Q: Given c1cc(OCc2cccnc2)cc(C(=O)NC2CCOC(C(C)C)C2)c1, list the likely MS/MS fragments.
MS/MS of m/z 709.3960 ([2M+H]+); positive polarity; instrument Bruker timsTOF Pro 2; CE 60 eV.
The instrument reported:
212.071[1000] = C13H10NO2+
229.097[432] = C13H13N2O2+
109.102[177] = C8H13+
230.083[60] = C13H12NO3+
247.014[50]
267.112[43] = C16H15N2O2+
255.113[32] = C15H15N2O2+
83.086[31] = C6H11+
337.190[27] = C21H25N2O2+
67.054[25] = C5H7+
97.102[25] = C7H13+
